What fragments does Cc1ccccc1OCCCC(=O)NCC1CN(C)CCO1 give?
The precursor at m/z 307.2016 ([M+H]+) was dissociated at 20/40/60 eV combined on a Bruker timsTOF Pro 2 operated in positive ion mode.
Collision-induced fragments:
<peaks>
71.0489 : 7 = C4H7O+
88.0755 : 6 = C4H10NO+
91.0544 : 7 = C7H7+
100.0758 : 22 = C5H10NO+
114.0916 : 33 = C6H12NO+
121.0651 : 12 = C8H9O+
131.0859 : 6 = C10H11+
131.1180 : 16 = C6H15N2O+
159.0814 : 8 = C11H11O+
177.0912 : 7 = C11H13O2+
199.1445 : 15 = C10H19N2O2+
307.2021 : 100 = C17H27N2O3+
</peaks>
